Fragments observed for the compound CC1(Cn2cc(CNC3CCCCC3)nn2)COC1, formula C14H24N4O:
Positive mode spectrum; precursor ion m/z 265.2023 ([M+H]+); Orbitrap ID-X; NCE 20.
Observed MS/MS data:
Ion at 265.202, int. 100 (C14H25N4O+)
Ion at 138.091, int. 26
Ion at 136.112, int. 21
Ion at 183.124, int. 20 (C8H15N4O+)
Ion at 68.049, int. 15 (C4H6N+)
Ion at 237.196, int. 13
Ion at 154.097, int. 6 (C7H12N3O+)
Ion at 155.118, int. 4
Ion at 108.081, int. 4
Ion at 43.018, int. 4 (C2H3O+)
Ion at 85.076, int. 3
Ion at 207.186, int. 3
Ion at 83.060, int. 3
Ion at 57.070, int. 2 (C4H9+)
Ion at 126.128, int. 2
